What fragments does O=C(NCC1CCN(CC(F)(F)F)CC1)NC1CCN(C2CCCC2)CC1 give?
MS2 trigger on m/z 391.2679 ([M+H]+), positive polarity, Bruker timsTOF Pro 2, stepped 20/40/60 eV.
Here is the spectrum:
391.2699 / 100 C19H34F3N4O+
195.1506 / 76 C11H19N2O+
152.1448 / 15 C10H18N+
180.1008 / 12 C8H13F3N+
127.0878 / 11 C6H11N2O+
84.0816 / 9 C5H10N+
223.1066 / 6 C9H14F3N2O+
169.1712 / 4 C10H21N2+
Collision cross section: 195.9
